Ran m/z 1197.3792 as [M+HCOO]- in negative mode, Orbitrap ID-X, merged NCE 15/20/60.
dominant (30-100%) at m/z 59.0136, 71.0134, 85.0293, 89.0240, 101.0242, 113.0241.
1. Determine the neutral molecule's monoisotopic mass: 1152.3803
2. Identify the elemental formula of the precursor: C43H73O38-
3. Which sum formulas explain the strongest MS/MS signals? 101.0242 C4H5O3-, 89.0240 C3H5O3-, 71.0134 C3H3O2-
4. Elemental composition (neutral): C42H72O36
5. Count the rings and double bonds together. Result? 7
6. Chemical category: Organic oxygen compounds / Organooxygen compounds
7. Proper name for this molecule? 1-Kestoheptaose
8. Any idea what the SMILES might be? OCC1OC(OC2(COC3(COC4(COC5(COC6(COC7(CO)OC(CO)C(O)C7O)OC(CO)C(O)C6O)OC(CO)C(O)C5O)OC(CO)C(O)C4O)OC(CO)C(O)C3O)OC(CO)C(O)C2O)C(O)C(O)C1O
